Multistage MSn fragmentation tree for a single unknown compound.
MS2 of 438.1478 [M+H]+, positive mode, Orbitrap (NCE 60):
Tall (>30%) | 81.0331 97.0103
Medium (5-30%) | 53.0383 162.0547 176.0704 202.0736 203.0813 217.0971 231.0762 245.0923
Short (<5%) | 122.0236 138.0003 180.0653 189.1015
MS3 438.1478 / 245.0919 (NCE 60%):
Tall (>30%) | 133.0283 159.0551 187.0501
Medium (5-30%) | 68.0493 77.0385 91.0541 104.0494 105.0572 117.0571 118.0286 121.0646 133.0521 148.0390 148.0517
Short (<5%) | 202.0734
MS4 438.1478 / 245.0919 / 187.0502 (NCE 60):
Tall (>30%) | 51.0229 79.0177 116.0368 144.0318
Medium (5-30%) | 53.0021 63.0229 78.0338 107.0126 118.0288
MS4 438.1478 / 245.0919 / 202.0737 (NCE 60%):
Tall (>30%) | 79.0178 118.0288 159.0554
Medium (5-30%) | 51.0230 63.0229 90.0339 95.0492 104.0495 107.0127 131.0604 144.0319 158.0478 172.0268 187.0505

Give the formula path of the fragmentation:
C23H24N3O4S+, minus C10H11NOS gives C13H13N2O3+, minus C3H6O gives C10H7N2O2+
C23H24N3O4S+, minus C10H11NOS gives C13H13N2O3+, minus C2H3O gives C11H10N2O2+
formula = C23H23N3O4S
smiles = COc1ccc(OC)c(-c2cc(C(=O)N(Cc3ccsc3)Cc3ccco3)n(C)n2)c1
